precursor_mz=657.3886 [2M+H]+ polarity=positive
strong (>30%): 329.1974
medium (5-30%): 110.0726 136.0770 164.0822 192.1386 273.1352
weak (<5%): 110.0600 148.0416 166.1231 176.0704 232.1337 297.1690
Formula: C18H24N4O2
Smiles: CC(C)COc1cccc(NC2CCN(c3cnn(C)c3)C2=O)c1
Name: 1-(1-methyl-1H-pyrazol-4-yl)-3-{[3-(2-methylpropoxy)phenyl]amino}pyrrolidin-2-one
Instrument: Bruker timsTOF Pro 2
Collision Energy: 40 eV
Ccs: 255.4
